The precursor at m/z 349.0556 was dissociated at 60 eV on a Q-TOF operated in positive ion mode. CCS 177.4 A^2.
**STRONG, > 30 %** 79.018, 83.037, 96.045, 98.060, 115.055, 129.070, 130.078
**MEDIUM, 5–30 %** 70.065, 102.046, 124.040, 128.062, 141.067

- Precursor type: [M+H]+
- Suggest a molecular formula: C16H17BrN2O2
- Resolved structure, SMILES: c1cccc(C2(NC(=O)c3ocnc3CC)CCC2)c1Br
